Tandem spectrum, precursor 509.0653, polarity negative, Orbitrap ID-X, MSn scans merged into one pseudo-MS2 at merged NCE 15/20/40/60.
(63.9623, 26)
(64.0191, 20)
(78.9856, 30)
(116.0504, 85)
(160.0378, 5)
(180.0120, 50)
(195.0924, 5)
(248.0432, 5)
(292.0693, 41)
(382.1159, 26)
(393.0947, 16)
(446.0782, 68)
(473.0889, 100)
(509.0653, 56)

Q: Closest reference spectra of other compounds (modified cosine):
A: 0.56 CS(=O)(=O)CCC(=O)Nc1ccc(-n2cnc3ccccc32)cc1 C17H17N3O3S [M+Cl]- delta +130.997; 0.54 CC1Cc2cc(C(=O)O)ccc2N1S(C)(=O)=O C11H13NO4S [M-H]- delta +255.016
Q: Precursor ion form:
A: [M+Cl]-
Q: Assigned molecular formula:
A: C22H17F3N4O3S
